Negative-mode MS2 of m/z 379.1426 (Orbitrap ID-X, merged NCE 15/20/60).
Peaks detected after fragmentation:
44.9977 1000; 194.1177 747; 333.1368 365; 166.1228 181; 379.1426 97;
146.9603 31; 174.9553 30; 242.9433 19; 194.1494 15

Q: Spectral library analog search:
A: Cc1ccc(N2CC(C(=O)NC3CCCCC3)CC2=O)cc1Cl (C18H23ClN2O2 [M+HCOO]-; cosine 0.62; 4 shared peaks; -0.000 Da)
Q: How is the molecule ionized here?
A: [M+HCOO]-
Q: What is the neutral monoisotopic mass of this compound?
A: 334.1448
Q: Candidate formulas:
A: C8H21ClF2N8O2 (0.0 ppm), C16H19FN4O3 (+0.8 ppm), C18H23ClN2O2 (-1.2 ppm), C13H24Cl2N6 (+1.3 ppm), C16H27FO2S2 (+2.2 ppm); 27 CHNOPSFCl formulas within 5 ppm
Q: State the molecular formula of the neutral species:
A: C18H23ClN2O2
Q: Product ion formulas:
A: 333.1368 C18H22ClN2O2-, 194.1177 C11H16NO2-, 166.1228 C10H16NO-
Q: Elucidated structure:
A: CC1CCC(NC(=O)C2CC(=O)N(c3ccc(Cl)cc3)C2)CC1
Q: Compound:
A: 1-(4-chlorophenyl)-N-(4-methylcyclohexyl)-5-oxopyrrolidine-3-carboxamide
